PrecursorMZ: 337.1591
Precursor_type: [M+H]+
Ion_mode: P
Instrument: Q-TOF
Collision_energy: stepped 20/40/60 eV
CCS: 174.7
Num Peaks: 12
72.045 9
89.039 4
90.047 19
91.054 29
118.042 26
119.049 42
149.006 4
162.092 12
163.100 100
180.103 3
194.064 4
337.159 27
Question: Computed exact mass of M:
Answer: 336.1508
Question: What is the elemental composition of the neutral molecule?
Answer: C17H24N2O3S
Question: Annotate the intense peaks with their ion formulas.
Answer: 163.100 C10H13NO+, 119.049 C8H7O+, 91.054 C7H7+
Question: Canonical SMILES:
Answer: CN(C)C(=O)c1cccc(CS(=O)CC(=O)NC2CCCC2)c1
Question: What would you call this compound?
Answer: 3-{[(cyclopentylcarbamoyl)methanesulfinyl]methyl}-N,N-dimethylbenzamide
